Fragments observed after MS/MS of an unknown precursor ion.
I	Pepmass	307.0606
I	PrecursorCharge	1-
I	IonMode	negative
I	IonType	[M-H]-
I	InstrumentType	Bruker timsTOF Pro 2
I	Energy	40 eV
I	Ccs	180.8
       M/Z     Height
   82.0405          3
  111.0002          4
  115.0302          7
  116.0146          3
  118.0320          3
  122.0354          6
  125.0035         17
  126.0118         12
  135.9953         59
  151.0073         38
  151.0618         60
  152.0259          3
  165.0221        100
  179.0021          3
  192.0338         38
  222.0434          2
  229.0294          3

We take [M-H]-, so the intact neutral weighs 307.0606 + 1.0073 = 308.0679 Da.
Candidates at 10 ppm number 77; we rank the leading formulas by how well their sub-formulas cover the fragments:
C13H13ClN4O3 +0.8 ppm, 100%
C12H13N4O4P +1.4 ppm, 100%
C11H9FN6O4 +3.1 ppm, 100%
Although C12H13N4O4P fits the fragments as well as C13H13ClN4O3 does, the formula is C13H13ClN4O3 (+0.8 ppm, RDBE 9).
Diagnostic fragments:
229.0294 C11H6ClN4-, loss of C2H6O3
192.0338 C9H7ClN3-, loss of C4H5NO3
151.0618 C6H7N4O-, loss of C7H5ClO2
111.0002 C6H4Cl-, loss of C7H8N4O3
Cleaved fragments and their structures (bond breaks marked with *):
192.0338 *c1nn(-c2cccc(Cl)c2)nc1C
151.0618 *C(C)NC(=O)c1nn(*)nc1C
111.0002 *c1cccc(Cl)c1
Compound: Cc1nn(-c2cccc(Cl)c2)nc1C(=O)NC(C)C(=O)O; Formula: C13H13ClN4O3
